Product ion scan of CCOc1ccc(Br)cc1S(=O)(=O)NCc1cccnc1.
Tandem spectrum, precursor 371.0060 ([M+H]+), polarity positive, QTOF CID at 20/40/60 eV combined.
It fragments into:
371.0061=100.0 [C14H16BrN2O3S+]
107.0606=72.9 [C6H7N2+]
92.0496=69.6 [C6H6N+]
79.0416=21.4 [C5H5N+]
80.0490=19.0 [C5H6N+]
109.0762=16.5 [C6H9N2+]
218.9122=5.3 [C6H4BrO2S+]
65.0384=3.0
Collision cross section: 179.6
